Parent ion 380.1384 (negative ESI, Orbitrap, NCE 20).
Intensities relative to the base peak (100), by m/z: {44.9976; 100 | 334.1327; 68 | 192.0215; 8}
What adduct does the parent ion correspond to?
[M+HCOO]-
Candidate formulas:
C17H22ClN3O2 (+0.4 ppm), C12H19F2N5O4 (-0.9 ppm), C14H23ClFN3O3 (-3.0 ppm), C11H23F2NO8 (+3.1 ppm); 23 CHNOPSFCl formulas within 5 ppm
What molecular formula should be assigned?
C17H22ClN3O2
Elemental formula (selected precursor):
C18H23ClN3O4-
Losses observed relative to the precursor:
CH2O2 (formic acid from the adduct) to 334.1327
Structure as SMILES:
CC1CCCN(C(=O)NC2CC(=O)N(c3ccc(Cl)cc3)C2)C1
